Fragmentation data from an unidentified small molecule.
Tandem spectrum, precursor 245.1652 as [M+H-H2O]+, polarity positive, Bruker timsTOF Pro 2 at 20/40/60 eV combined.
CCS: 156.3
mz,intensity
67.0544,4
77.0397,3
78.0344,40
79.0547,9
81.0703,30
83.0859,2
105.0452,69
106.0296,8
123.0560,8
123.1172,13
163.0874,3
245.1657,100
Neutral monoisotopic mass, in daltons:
262.1681
Ion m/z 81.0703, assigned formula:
C6H9+
Proposed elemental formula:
C15H22N2O2
Degrees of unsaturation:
6
Please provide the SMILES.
CC(CO)(NC(=O)c1ccccn1)C1CCCCC1
Structure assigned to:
N-(2-cyclohexyl-1-hydroxypropan-2-yl)pyridine-2-carboxamide
